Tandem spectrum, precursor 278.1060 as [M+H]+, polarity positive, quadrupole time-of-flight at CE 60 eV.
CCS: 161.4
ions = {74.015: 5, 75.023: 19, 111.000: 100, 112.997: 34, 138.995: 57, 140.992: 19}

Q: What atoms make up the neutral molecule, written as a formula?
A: C14H16ClN3O
Q: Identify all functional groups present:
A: amide; benzene ring; pyrazole; aryl chloride
Q: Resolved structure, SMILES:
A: Cc1cc(C)n(CCNC(=O)c2ccccc2Cl)n1
